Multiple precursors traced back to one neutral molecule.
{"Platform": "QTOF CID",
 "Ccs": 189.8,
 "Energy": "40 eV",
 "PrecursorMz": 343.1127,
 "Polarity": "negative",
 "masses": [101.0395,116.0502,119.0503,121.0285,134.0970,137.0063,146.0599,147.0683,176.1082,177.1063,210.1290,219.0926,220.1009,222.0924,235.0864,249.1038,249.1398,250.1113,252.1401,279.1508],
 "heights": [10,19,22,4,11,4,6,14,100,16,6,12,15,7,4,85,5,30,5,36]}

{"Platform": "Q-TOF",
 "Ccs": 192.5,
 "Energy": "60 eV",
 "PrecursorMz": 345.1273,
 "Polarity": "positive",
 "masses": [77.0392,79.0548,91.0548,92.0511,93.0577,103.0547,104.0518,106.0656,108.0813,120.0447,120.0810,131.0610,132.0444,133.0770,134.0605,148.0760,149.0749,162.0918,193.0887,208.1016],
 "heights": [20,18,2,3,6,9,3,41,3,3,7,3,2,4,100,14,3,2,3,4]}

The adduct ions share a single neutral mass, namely 344.1200 from 343.1127 as [M-H]-, 344.1200 from 345.1273 as [M+H]+.
{"formula": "C18H20N2O3S", "fragments": "from the [M+H]+ precursor, 148.0760 C9H10NO+, 134.0605 C8H8NO+, 106.0656 C7H8N+, 79.0548 C6H7+, 77.0392 C6H5+", "smiles": "CCN(C)c1ccc(C(=O)NC2CS(=O)(=O)c3ccccc32)cc1"}
